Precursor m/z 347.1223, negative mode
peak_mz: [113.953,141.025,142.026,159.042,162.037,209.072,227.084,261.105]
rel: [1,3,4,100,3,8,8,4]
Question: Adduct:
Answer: [M+HCOO]-
Question: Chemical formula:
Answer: C14H17F3N2O2
Question: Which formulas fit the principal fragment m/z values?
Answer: 261.105 C14H14FN2O2-, 159.042 C8H6F3-
Question: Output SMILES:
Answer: COC1CNCC1NC(=O)Cc1ccccc1C(F)(F)F
Question: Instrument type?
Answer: Bruker timsTOF Pro 2
Question: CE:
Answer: 40 eV
Question: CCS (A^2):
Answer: 174.2
